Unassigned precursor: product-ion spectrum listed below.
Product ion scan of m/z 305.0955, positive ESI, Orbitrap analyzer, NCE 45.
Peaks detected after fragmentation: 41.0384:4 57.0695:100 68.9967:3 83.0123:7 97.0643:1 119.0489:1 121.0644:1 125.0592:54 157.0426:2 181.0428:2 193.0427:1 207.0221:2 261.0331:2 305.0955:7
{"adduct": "[M+H]+", "fragments": "57.0695 C4H9+; 41.0384 C3H5+", "diagnostic_ions": "57.0695 = butyl cation", "formula": "C15H16N2O3S", "groups": "phenol, methoxy, benzene ring, thiazole, pyrimidine", "smiles": "c1(=O)c(CCCC)c(O)nc2sc3cc(OC)ccc3n12"}
